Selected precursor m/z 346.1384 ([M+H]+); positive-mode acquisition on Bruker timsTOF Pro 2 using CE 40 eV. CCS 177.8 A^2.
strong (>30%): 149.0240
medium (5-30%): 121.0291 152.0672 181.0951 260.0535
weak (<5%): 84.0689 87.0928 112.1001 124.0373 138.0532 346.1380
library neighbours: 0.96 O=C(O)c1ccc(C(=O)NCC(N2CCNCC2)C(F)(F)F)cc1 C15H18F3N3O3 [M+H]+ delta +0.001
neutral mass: 345.1300
formula: C15H18F3N3O3
fragments: 260.0535 C11H9F3NO3+, 181.0951 C7H12F3N2+, 152.0672 C6H9F3N+, 149.0240 C8H5O3+
rdbe: 7
groups: carboxylic acid; amide; secondary amine; tertiary amine; benzene ring; piperazine; trifluoromethyl
smiles: O=C(O)c1cccc(C(=O)NCC(N2CCNCC2)C(F)(F)F)c1
